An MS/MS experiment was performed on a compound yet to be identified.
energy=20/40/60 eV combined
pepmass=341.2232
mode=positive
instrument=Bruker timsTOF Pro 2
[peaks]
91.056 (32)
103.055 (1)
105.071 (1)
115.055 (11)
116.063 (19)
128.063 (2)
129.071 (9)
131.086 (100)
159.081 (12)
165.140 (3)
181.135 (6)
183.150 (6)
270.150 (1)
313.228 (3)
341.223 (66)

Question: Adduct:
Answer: [M+H]+
Question: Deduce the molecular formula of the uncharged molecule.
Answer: C21H28N2O2
Question: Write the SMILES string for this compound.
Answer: Cc1cccc(C2(C(=O)N3CCC(C(=O)N4CCCC4)CC3)CC2)c1
